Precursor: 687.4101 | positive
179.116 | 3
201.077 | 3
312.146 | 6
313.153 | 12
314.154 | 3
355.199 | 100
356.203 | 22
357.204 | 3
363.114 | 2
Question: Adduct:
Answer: [2M+Na]+
Question: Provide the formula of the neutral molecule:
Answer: C19H28N2O3
Question: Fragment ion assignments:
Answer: 355.199 C19H28N2NaO3+; 313.153 C16H22N2NaO3+; 179.116 C8H16N2NaO+
Question: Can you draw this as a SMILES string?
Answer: CC(C)Oc1ccccc1CC(=O)NCCC(=O)N1CCCCC1
Question: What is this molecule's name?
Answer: N-[3-oxo-3-(piperidin-1-yl)propyl]-2-[2-(propan-2-yloxy)phenyl]acetamide
Question: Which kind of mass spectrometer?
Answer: Bruker timsTOF Pro 2
Question: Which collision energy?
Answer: 60 eV
Question: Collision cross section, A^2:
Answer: 267.0
